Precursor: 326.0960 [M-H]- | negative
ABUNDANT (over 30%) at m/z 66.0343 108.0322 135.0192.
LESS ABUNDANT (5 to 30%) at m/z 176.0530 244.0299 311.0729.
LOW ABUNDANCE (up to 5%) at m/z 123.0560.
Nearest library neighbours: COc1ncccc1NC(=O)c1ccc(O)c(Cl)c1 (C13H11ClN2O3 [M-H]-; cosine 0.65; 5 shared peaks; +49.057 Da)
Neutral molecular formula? C17H17N3O2S
Which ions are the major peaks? 311.0729 C16H13N3O2S-, 244.0299 C12H8N2O2S-, 176.0530 C10H10NS-, 135.0192 C6H3N2O2-, 123.0560 C6H7N2O-, 108.0322 C5H4N2O-, 66.0343 C4H4N-
Neutral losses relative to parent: CH3 (a methyl radical) to 311.0729
Which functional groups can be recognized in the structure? amide, methoxy, pyridine, thiophene
Annotation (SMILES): COc1ccc(NC(=O)CC(c2ccsc2)n2cccc2)cn1
Instrument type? Orbitrap ID-X
Collision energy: 45% (normalized)
